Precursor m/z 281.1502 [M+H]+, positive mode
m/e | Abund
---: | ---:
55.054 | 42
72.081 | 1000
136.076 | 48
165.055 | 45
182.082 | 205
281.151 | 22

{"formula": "C14H20N2O4", "precursor_ion": "C14H21N2O4+", "fragments": "182.082 C9H12NO3+, 136.076 C8H10NO+, 72.081 C4H10N+", "groups": "carboxylic acid; amide; phenol; primary amine; benzene ring", "smiles": "CC(C)C(N)C(=O)NC(Cc1ccc(O)cc1)C(=O)O", "name": "Val-Tyr", "instrument": "Orbitrap ID-X", "collision_energy": "NCE 20%"}
